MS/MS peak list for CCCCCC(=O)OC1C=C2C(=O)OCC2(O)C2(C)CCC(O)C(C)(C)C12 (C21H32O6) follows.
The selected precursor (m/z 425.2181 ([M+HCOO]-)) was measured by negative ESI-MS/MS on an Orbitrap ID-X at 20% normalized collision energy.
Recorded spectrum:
+++ (> 30 %): m/z 44.998 [CHO2-]
++ (5–30 %): m/z 115.076 [C6H11O2-] 361.200 [C21H29O5-] 425.217
+ (≤ 5 %): m/z 263.128 [C15H19O4-] 345.169 [C20H25O5-]
